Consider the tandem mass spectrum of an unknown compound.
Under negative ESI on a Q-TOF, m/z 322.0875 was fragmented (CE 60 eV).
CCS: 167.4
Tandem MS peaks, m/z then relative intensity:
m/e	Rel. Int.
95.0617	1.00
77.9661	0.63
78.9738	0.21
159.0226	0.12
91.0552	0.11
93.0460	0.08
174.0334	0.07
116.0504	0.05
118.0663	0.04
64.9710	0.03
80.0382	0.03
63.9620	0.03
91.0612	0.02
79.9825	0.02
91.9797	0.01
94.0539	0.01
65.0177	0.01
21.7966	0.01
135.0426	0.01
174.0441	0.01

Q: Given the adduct [M-H]-, what is the neutral mass? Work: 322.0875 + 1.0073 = 323.0948 Da.
65 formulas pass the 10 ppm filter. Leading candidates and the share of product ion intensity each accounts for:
C11H18FN3O5S -1.1 ppm, 99%
C14H17N3O4S +2.5 ppm, 99%
C12H22NO5PS -2.6 ppm, 98%
C9H18ClN7O2S +5.1 ppm, 100%
Coverage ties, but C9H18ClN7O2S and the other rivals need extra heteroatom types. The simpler C14H17N3O4S is right (+2.5 ppm; RDBE 8).
Key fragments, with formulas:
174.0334 C5H8N3O2S-, loss of C9H8O2
159.0226 C5H7N2O2S-, loss of C9H9NO2
95.0617 C5H7N2-, loss of C9H9NO4S
93.0460 C5H5N2-, loss of C9H11NO4S
91.0552 C7H7-, loss of C7H9N3O4S
78.9738 HNO2S-, loss of C14H15N2O2
77.9661 NO2S-, loss of C14H16N2O2
Final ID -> Cc1c(S(=O)(=O)NCCc2ccc(C(=O)O)cc2)cnn1C | C14H17N3O4S
